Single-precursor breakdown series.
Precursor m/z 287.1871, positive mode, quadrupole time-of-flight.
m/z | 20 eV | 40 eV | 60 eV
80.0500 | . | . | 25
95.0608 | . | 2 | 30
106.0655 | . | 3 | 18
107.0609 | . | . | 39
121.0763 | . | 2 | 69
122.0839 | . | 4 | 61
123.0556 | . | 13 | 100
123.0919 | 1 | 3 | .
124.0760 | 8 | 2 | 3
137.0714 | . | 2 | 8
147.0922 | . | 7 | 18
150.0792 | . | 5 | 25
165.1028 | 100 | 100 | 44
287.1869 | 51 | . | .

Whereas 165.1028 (C9H13N2O+) is the most intense fragment under gentle conditions, 123.0556 (C6H7N2O+) prevails under harsh ones.
Adduct: [M+H]+
Fragments: 165.1028 C9H13N2O+; 150.0792 C8H10N2O+; 147.0922 C9H11N2+; 123.0556 C6H7N2O+; 122.0839 C7H10N2+; 121.0763 C7H9N2+; 107.0609 C6H7N2+; 106.0655 C7H8N+
Formula: C16H22N4O
Smiles: CC(C)(C)c1nn(C)cc1C(=O)Nc1ccncc1CC
